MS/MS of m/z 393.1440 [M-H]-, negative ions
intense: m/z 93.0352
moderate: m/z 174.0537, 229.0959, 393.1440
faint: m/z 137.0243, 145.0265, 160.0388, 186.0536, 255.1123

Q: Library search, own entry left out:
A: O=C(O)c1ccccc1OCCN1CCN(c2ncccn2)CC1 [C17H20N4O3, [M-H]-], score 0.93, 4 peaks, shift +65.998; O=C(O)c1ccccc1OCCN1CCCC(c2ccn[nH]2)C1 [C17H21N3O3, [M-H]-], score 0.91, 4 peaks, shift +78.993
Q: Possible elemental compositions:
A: C14H29ClF2N2O4S (+2.1 ppm), C20H21F3N2O3 (+2.2 ppm), C24H24FO2P (+3.8 ppm), C18H23FN4O3S (+9.6 ppm); 137 CHNOPSFCl formulas within 10 ppm
Q: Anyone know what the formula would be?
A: C20H21F3N2O3
Q: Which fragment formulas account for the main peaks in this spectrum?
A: 229.0959 C11H12F3N2-, 174.0537 C8H7F3N-, 160.0388 C7H5F3N-
Q: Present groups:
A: carboxylic acid, tertiary amine, aniline nitrogen, benzene ring, piperazine, trifluoromethyl
Q: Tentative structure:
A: O=C(O)c1ccccc1OCCN1CCN(c2cccc(C(F)(F)F)c2)CC1
Q: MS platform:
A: Bruker timsTOF Pro 2
Q: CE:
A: stepped 20/40/60 eV
Q: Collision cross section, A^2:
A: 196.6
